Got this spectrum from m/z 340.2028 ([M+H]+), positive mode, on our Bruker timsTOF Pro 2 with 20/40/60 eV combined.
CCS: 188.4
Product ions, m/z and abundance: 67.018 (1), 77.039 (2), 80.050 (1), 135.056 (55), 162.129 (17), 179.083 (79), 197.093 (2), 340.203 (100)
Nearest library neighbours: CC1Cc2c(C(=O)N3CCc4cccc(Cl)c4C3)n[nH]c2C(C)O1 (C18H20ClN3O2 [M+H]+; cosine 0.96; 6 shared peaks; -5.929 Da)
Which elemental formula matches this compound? C20H25N3O2
Fragmentation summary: 179.083 C9H11N2O2+, 162.129 C11H16N+, 135.056 C7H7N2O+
Neutral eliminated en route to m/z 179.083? C11H15N
Any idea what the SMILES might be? CC1Cc2c(C(=O)N3CCC(c4ccccc4)CC3)n[nH]c2C(C)O1
Putative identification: rac-1-[(5R,7S)-5,7-dimethyl-1H,4H,5H,7H-pyrano[3,4-c]pyrazole-3-carbonyl]-4-phenylpiperidine
